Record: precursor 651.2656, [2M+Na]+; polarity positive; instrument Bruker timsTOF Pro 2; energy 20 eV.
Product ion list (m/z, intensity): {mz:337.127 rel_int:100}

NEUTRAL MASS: 314.1379
FORMULA: C16H18N4O3
FRAGMENTS: 337.127 C16H18N4NaO3+
